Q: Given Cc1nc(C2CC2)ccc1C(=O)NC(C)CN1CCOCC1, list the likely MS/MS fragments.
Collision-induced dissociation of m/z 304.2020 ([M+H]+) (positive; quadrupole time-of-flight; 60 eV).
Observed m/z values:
peak	Product m/z	height	ion
1	104.050	5	C7H6N+
2	105.070	13
3	115.055	10	C9H7+
4	117.058	100	C8H7N+
5	130.066	12	C9H8N+
6	131.073	14	C9H9N+
7	132.081	36	C9H10N+
8	160.076	10	C10H10NO+
